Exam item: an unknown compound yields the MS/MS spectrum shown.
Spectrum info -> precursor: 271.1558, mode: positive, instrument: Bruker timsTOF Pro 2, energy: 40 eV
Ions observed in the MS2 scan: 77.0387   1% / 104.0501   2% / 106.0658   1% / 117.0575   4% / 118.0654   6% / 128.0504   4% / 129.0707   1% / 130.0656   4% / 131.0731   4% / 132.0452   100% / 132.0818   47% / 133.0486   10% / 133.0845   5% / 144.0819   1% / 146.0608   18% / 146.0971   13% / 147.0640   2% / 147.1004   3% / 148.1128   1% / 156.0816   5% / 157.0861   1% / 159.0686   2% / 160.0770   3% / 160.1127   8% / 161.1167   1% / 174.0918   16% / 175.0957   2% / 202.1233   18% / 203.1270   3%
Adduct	[M+H]+
Formula	C15H18N4O
Smiles	CC1Cc2ccccc2N(C(=O)CCn2cncn2)C1
